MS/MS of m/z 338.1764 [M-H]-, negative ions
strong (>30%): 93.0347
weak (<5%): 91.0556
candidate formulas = C21H25NO3 (+0.7 ppm), C19H27F2NS (+1.3 ppm), C15H26N5O2P (+3.7 ppm), C9H22F5N7O (+9.1 ppm), C16H23F2N5O (-10.0 ppm); 34 CHNOPSFCl formulas within 10 ppm
formula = C21H25NO3
rdbe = 10
smiles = Cc1ccccc1C1CC(C)N(CCOc2ccccc2C(=O)O)C1
instrument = Bruker timsTOF Pro 2
collision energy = 60 eV
ccs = 184.9
